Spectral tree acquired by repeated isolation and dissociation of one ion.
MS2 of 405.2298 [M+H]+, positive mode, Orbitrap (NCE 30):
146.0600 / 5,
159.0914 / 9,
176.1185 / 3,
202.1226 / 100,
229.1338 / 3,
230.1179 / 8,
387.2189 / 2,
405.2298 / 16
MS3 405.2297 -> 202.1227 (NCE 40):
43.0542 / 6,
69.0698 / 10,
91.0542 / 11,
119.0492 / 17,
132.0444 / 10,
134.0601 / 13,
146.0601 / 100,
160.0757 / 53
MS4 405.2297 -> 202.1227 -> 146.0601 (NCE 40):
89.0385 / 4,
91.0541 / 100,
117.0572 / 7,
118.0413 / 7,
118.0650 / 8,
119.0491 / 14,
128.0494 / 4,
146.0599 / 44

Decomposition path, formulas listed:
C24H29N4O2+ -(C11H13N3O)-> C13H16NO+ -(C4H8)-> C9H8NO+
Formula	C24H28N4O2
Smiles	CC(C)CC(C(=O)NCCCc1nc2ccccc2[nH]1)N1Cc2ccccc2C1=O
